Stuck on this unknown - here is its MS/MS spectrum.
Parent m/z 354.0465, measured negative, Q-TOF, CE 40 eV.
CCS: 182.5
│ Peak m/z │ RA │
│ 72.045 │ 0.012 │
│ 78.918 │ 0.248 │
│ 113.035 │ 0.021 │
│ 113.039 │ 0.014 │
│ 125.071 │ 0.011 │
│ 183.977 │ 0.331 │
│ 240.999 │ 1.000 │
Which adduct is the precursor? [M-H]-. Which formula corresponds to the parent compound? C14H18BrN3O3. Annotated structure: CCC(=O)NCC(=O)NCC(=O)Nc1ccc(Br)c(C)c1.
